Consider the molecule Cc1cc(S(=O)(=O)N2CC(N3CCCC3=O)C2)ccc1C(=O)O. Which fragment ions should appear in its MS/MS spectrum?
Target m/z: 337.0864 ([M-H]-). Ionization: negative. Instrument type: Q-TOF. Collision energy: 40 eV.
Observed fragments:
83.0498=5(C5H7O-)  84.0463=17(C4H6NO-)  91.0554=5(C7H7-)  92.0515=26(C6H6N-)  106.0665=36(C7H8N-)  110.0620=59(C6H8NO-)  154.0091=10(C7H6O2S-)  155.0172=90(C7H7O2S-)  170.0283=100(C7H8NO2S-)  196.0435=30(C9H10NO2S-)  203.0503=20  293.0969=26(C14H17N2O3S-)
CCS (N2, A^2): 174.2
